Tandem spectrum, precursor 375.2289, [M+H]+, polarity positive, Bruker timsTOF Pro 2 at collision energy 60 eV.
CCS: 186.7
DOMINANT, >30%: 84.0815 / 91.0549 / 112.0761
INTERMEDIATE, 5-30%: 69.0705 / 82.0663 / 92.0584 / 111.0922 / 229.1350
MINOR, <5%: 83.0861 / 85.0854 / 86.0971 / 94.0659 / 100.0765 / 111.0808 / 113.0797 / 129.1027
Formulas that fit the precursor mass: C16H33F3N2O2S (+0.4 ppm), C24H29F3 (-1.4 ppm), C21H30N2O4 (+2.8 ppm), C16H28F2N6O2 (-6.8 ppm), C26H30O2 (-7.9 ppm); 41 CHNOPSFCl formulas within 10 ppm. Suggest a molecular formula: C21H30N2O4. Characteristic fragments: 91.0549 = benzyl/tropylium; 84.0815 = tetrahydropyridinium (piperidine type). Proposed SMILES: CCC(CC)(CC(=O)O)NC(=O)C1CCCN(C(=O)Cc2ccccc2)C1.
